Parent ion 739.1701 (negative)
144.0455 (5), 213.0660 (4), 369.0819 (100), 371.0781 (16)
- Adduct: [2M-H]-
- Give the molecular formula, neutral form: C20H16ClFN2O2
- Which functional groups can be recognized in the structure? amide, benzene ring, pyridine, aryl fluoride, aryl chloride
- Suggested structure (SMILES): O=C(NC1CC(c2ccc(F)c(Cl)c2)C1)c1cc2ccccc2c(=O)[nH]1
- MS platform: Bruker timsTOF Pro 2
- CE: 40 eV
- Collision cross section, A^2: 269.9
